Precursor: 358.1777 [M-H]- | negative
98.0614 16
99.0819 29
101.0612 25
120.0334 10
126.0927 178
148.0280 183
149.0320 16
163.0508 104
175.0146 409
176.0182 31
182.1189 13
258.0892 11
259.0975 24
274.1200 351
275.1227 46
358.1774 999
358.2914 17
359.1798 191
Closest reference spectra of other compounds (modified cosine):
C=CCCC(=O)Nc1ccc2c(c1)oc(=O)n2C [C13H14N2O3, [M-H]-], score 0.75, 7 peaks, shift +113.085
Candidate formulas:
C11H27ClFN7O3 (+0.5 ppm), C19H25N3O4 (+1.3 ppm), C17H30FN3S2 (-4.3 ppm); 49 CHNOPSFCl formulas within 10 ppm
Elemental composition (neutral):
C19H25N3O4
Output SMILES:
CCC(C)C(=O)N1CCCC(C(=O)Nc2ccc3c(c2)oc(=O)n3C)C1
Instrument:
Bruker timsTOF Pro 2
Collision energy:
20/40/60 eV combined
Collision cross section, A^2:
194.2
